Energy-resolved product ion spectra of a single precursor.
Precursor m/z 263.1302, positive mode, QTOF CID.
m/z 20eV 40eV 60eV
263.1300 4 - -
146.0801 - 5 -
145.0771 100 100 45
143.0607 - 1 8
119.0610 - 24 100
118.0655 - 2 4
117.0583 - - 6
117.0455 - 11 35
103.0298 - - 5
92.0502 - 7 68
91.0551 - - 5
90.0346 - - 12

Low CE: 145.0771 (C9H9N2+) most intense. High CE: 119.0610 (C7H7N2+) most intense.
1. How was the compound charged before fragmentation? [M+H]+
2. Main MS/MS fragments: 145.0771 C9H9N2+, 119.0610 C7H7N2+, 117.0455 C7H5N2+, 92.0502 C6H6N+, 90.0346 C6H4N+
3. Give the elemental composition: C16H14N4
4. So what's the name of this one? 3-[({5-methylimidazo[1,2-a]pyridin-2-yl}methyl)amino]benzonitrile
5. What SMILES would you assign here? Cc1cccc2nc(CNc3cccc(C#N)c3)cn12
